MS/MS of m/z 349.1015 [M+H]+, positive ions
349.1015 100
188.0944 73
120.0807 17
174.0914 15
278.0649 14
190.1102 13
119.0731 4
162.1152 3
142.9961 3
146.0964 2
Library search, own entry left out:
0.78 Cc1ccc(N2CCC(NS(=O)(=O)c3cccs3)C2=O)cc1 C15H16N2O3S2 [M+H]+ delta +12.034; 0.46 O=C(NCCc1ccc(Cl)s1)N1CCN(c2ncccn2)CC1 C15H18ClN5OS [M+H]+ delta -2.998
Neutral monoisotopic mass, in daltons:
348.0944
Which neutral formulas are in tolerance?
C17H17FN2O3S (-0.5 ppm), C13H16N8S2 (+0.8 ppm), C10H17FN8OS2 (-2.5 ppm), C13H20ClF3O5 (-2.6 ppm), C13H26Cl2O4S (+3.8 ppm); 53 CHNOPSFCl formulas within 5 ppm
What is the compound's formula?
C17H17FN2O3S
Proposed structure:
Cc1ccc(N2CCC(NS(=O)(=O)c3cccc(F)c3)C2=O)cc1
Name:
3-FLUORO-N-[1-(4-METHYLPHENYL)-2-OXOPYRROLIDIN-3-YL]BENZENE-1-SULFONAMIDE
MS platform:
Orbitrap ID-X
CE:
20% (normalized)
